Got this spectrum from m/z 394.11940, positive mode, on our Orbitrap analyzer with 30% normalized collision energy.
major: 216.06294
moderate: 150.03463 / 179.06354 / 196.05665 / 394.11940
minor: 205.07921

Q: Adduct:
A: [M+H]+
Q: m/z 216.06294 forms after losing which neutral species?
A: C9H10N2S
Q: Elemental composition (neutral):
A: C19H18F3N3OS
Q: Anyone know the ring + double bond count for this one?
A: 11
Q: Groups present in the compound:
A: amide, benzene ring, thiophene, pyrazole, trifluoromethyl
Q: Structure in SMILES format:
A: Cc1nn(CCNC(=O)c2ccccc2C(F)(F)F)c(C)c1-c1cccs1
